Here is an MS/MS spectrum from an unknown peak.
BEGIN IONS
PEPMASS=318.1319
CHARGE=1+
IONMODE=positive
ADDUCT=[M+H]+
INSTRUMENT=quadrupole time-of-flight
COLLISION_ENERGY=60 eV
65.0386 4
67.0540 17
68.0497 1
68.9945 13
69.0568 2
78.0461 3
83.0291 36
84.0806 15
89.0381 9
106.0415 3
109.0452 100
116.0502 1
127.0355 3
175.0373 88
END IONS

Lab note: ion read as [M+H]+, so M = 318.1319 - 1.0073 = 317.1246 Da.
At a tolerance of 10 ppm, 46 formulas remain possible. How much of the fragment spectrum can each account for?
C10H16FN7O4 -0.5 ppm, 95%
C15H18F3NO3 +2.4 ppm, 100%
C11H17F2N7S +3.8 ppm, 95%
C18H17F2NO2 +6.0 ppm, 95%
Note: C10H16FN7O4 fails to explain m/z 68.9945, but C15H18F3NO3 accounts for it as CF3+.
Record: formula C15H18F3NO3; mass accuracy +2.4 ppm; RDBE 6; chosen by fragment support.
Annotated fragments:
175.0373 C8H6F3O+, loss of C7H13NO2
127.0355 C7H5F2+, loss of C8H14FNO3
89.0381 C7H5+, loss of C8H14F3NO3
84.0806 C5H10N+, loss of C10H9F3O3
68.9945 CF3+, loss of C14H19NO3
67.0540 C5H7+, loss of C10H12F3NO3
65.0386 C5H5+, loss of C10H14F3NO3
Suggested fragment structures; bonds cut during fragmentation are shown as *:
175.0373 *Cc1cccc(OC(F)(F)F)c1
89.0381 *Cc1cccc(*)c1
84.0806 *CC1CCC1N*
68.9945 *C(F)(F)F
Hence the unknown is COCC1CCC1NC(=O)Cc1cccc(OC(F)(F)F)c1, corresponding to C15H18F3NO3.
Note: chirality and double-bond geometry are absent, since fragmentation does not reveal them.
